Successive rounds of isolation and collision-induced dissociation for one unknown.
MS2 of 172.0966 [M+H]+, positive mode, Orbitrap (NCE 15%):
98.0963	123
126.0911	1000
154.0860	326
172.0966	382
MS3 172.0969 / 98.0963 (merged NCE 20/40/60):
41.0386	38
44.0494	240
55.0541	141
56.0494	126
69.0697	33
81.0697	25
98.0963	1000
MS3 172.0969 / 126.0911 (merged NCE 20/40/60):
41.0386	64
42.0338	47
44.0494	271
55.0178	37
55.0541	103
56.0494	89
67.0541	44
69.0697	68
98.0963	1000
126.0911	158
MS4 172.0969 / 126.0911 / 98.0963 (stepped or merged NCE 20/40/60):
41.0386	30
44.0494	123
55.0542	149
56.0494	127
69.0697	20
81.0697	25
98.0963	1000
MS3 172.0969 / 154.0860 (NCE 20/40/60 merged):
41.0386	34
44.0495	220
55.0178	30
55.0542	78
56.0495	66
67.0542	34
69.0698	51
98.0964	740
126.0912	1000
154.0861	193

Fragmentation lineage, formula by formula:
C8H14NO3+, minus C2H2O3 gives C6H12N+
C8H14NO3+, minus CH2O2 gives C7H12NO+, minus CO gives C6H12N+
C8H14NO3+, minus H2O gives C8H12NO2+
Q: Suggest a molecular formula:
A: C8H13NO3
Q: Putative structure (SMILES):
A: O=C(O)CN1CCCCCC1=O
